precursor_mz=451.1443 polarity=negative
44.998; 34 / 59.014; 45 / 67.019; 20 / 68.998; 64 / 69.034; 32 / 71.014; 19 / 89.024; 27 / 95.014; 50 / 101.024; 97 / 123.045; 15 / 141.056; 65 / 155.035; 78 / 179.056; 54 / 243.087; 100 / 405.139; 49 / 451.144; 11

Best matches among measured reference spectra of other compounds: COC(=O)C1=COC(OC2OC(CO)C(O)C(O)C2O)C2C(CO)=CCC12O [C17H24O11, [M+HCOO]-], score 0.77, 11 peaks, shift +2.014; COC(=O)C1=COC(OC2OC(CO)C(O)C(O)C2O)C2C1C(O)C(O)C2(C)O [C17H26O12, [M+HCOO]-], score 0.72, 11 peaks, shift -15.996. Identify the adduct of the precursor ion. [M+HCOO]-. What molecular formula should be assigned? C17H26O11. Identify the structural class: Carbohydrates and carbohydrate conjugates. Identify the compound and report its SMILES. COC(=O)C1=COC(OC2OC(CO)C(O)C(O)C2O)C2C(C)OC(O)CC12. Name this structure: Morroniside. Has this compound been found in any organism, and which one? Lonicera tatarica, Lonicera japonica and others. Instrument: Orbitrap ID-X, MSn scans merged into one pseudo-MS2. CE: merged NCE 15/20/40/60.
